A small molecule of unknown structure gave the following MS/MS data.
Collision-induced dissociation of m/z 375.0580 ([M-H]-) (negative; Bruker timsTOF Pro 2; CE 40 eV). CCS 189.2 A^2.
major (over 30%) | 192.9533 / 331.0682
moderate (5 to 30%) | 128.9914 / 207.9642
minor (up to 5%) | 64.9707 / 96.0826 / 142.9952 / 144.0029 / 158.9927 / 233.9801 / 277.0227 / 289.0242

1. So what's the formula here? C15H18ClFN2O4S
2. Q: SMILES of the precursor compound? O=C(O)C(C1CC1)N1CCN(S(=O)(=O)c2ccc(F)c(Cl)c2)CC1
